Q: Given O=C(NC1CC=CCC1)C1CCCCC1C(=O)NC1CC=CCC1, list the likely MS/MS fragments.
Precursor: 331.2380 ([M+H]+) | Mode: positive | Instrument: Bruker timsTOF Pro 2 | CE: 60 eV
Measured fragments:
77.0397 <118> <C6H5+>, 79.0552 <534> <C6H7+>, 81.0707 <1000> <C6H9+>, 83.0864 <151> <C6H11+>, 108.0816 <80> <C7H10N+>, 109.0654 <35> <C7H9O+>, 126.0919 <117> <C7H12NO+>, 154.0868 <27> <C8H12NO2+>
CCS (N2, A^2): 188.0
